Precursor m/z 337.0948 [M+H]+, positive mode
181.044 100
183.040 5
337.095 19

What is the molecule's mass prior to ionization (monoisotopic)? 336.0868. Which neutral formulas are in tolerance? C12H15F3N4O2S (+2.2 ppm), C10H18ClN6O3P (+2.6 ppm), C11H23ClFO6P (-8.8 ppm), C9H17Cl2F3N6 (+9.3 ppm); 99 CHNOPSFCl formulas within 10 ppm. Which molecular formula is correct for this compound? C12H15F3N4O2S. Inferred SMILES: CCSc1ccc(NC(=O)NCC(=O)NCC(F)(F)F)cn1. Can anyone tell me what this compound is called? 2-({[6-(ethylsulfanyl)pyridin-3-yl]carbamoyl}amino)-N-(2,2,2-trifluoroethyl)acetamide. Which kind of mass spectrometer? Bruker timsTOF Pro 2. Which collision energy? 20 eV. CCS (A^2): 180.4.
